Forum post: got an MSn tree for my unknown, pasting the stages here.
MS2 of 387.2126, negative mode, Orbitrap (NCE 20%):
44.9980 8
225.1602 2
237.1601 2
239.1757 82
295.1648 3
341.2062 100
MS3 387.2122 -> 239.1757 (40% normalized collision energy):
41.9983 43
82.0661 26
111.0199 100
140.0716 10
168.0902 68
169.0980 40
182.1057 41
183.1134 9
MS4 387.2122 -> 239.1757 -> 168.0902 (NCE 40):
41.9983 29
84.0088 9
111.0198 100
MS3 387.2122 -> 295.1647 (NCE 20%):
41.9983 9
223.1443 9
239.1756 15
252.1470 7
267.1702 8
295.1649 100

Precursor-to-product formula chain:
C18H31N2O7- -(C5H8O5)-> C13H23N2O2- -(C5H11)-> C8H12N2O2-
C18H31N2O7- -(C3H8O3)-> C15H23N2O4-
{"adduct": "[M+HCOO]-", "formula": "C17H30N2O5", "smiles": "CCOC(=O)C1OC1C(=O)NC(CC(C)C)C(=O)NCCC(C)C", "name": "Aloxistatin"}
